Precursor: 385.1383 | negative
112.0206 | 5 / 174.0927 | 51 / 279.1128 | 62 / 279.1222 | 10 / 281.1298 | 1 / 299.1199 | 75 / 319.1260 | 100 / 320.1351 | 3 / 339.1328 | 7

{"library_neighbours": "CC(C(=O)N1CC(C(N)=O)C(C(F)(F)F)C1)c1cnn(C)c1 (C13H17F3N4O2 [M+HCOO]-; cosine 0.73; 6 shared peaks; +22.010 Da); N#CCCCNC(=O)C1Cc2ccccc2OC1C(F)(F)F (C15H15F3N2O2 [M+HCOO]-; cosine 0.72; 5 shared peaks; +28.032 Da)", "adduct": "[M+HCOO]-", "candidate_formulas": "C17H19F3N2O2 (+0.7 ppm), C14H20F4N2O3 (-2.7 ppm), C14H20N4O6 (+5.3 ppm), C11H22ClFN6O3 (-7.3 ppm); 62 CHNOPSFCl formulas within 10 ppm", "formula": "C17H19F3N2O2", "precursor_ion": "C18H20F3N2O4-", "smiles": "Cc1ccccc1C1(C(=O)N2CC(C(N)=O)C(C(F)(F)F)C2)CC1", "instrument": "Bruker timsTOF Pro 2", "collision_energy": "20 eV", "ccs": "181.1"}
